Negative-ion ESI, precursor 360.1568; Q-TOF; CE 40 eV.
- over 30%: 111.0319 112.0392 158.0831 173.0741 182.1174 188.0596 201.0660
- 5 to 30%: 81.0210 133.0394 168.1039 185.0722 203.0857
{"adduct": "[M-H]-", "formula": "C18H23N3O5", "groups": "carboxylic acid, amide, lactam, pyridine", "name": "2-[N-(oxan-4-yl)-1-{5-oxo-1-[(pyridin-2-yl)methyl]pyrrolidin-3-yl}formamido]acetic acid", "smiles": "O=C(O)CN(C(=O)C1CC(=O)N(Cc2ccccn2)C1)C1CCOCC1"}
